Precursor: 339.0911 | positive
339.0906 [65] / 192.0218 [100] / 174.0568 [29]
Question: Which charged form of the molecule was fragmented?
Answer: [M+H]+
Question: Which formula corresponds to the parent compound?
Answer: C16H16ClFN2O3
Question: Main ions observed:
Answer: 174.0568 C7H9FNO3+
Question: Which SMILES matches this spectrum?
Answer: Cn1c(C(=O)N2CCC(C(F)C(=O)O)C2)c(Cl)c2ccccc21
Question: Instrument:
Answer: Bruker timsTOF Pro 2
Question: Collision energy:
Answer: 20 eV
Question: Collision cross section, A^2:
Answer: 173.0
